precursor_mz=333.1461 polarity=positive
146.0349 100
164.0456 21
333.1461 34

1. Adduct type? [M+H]+
2. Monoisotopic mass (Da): 332.1386
3. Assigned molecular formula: C18H16N6O
4. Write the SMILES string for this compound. Cc1cc(C)n(-c2cccc(NC(=O)c3cnn4cccnc34)c2)n1
5. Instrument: Orbitrap ID-X
6. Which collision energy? NCE 20
